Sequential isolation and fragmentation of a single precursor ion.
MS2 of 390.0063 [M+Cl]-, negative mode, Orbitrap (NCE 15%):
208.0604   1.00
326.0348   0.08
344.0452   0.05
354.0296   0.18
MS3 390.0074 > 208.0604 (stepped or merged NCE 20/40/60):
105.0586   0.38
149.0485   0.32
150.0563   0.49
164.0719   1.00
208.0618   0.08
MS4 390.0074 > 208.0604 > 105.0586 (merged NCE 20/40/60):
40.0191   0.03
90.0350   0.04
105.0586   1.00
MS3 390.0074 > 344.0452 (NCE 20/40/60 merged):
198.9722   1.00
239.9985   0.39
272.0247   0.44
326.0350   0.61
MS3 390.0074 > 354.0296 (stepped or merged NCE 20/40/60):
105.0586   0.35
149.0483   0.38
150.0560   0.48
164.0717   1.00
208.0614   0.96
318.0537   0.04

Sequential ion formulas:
C16H15Cl3NO4- -(C6H5Cl3)-> C10H10NO4- -(C3H3O4)-> C7H7N-
C16H15Cl3NO4- -(ClH)-> C16H14Cl2NO4-
- Based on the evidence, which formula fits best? C16H15Cl2NO4
- What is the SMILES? COC(=O)C1=C(C)NC(C)=C(C(=O)O)C1c1cccc(Cl)c1Cl
